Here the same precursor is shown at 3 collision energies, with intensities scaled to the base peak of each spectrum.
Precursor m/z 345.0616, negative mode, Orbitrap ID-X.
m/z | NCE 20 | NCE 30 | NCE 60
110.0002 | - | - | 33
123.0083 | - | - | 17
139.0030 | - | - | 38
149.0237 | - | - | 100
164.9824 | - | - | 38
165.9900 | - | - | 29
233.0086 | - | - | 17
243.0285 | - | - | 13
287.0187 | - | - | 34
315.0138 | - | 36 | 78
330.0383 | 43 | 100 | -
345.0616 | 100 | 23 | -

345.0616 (C17H13O8-) is most intense at low collision energy but is overtaken by 149.0237 (C8H5O3-) at high collision energy.
- Determine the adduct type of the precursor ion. [M-H]-
- Assign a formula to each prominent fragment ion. 330.0383 C16H10O8-; 315.0138 C15H7O8-; 287.0187 C14H7O7-; 149.0237 C8H5O3-; 123.0083 C6H3O3-
- Which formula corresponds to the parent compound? C17H14O8
- Name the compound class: Phenylpropanoids and polyketides / Flavonoids
- Which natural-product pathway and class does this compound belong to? Shikimates and Phenylpropanoids > Flavonoids > Flavones
- Known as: Ganhuangenin
- Candidate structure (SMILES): COc1c(O)ccc(O)c1-c1cc(=O)c2c(O)cc(O)c(OC)c2o1
- From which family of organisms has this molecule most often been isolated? Lamiaceae
